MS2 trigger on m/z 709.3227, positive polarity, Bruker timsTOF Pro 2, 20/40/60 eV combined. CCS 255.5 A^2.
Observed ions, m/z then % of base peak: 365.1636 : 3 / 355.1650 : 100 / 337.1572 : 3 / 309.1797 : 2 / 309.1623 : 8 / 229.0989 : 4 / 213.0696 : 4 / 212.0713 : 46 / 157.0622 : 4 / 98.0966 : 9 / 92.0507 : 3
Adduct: [2M+H]+
Chemical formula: C20H22N2O4
Ion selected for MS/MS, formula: C40H45N4O8+
Which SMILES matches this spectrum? O=C(NC1(C(=O)O)CCCCC1)c1cccc(OCc2cccnc2)c1
